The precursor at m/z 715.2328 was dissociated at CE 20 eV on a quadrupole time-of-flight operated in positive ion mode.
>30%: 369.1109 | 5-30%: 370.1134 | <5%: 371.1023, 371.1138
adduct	[2M+Na]+
neutral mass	346.1212
formula	C15H18N6O2S
